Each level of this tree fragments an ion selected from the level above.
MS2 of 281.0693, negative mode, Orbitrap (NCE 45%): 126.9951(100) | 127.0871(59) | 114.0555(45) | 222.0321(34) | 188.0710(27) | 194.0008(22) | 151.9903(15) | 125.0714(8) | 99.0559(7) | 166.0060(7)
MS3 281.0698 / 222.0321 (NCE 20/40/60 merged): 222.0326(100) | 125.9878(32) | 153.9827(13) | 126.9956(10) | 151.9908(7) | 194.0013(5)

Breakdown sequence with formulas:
C13H14ClN2O3-, minus C2H5NO gives C11H9ClNO2-
adduct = [M-H]-
formula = C13H15ClN2O3
smiles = CNC(=O)C1CCCN1C(=O)c1ccc(O)c(Cl)c1
